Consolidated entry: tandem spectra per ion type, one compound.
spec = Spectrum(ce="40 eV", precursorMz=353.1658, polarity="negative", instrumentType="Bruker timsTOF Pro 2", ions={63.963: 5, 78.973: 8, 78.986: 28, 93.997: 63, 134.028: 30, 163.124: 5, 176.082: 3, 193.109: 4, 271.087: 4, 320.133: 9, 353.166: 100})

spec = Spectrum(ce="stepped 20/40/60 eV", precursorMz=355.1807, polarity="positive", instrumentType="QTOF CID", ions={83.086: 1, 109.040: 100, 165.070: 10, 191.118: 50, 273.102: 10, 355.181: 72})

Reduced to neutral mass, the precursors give 354.1731 from 353.1658 as [M-H]-, 354.1734 from 355.1807 as [M+H]+.
{"formula": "C16H26N4O3S", "fragments": "from the [M+H]+ precursor, 273.102 C10H17N4O3S+; 191.118 C11H15N2O+; 109.040 C5H5N2O+", "smiles": "Cc1cc(C(=O)N2CCC(NS(C)(=O)=O)C2)nn1C1CCCCC1", "name": "N-[1-(1-cyclohexyl-5-methyl-1H-pyrazole-3-carbonyl)pyrrolidin-3-yl]methanesulfonamide"}
